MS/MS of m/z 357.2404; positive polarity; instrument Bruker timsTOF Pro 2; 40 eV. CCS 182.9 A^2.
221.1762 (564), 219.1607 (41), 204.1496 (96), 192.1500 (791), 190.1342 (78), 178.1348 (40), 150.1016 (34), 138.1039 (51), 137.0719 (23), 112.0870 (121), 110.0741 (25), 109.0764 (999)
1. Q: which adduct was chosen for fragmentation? [M+H]+
2. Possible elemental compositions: C19H28N6O (+1.9 ppm), C16H34F2N2O2S (+6.2 ppm), C12H33N6O4P (+8.5 ppm), C11H29FN8O4 (+9.9 ppm); 27 CHNOPSFCl formulas within 10 ppm
3. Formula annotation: C19H28N6O
4. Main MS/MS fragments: 221.1762 C12H21N4+; 204.1496 C12H18N3+; 192.1500 C11H18N3+; 112.0870 C5H10N3+; 109.0764 C6H9N2+
5. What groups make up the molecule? amide, pyrrolidine, pyrazole
6. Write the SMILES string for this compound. Cc1c(CC(=O)N2CC(c3nc(C(C)C)n[nH]3)C(C3CC3)C2)cnn1C
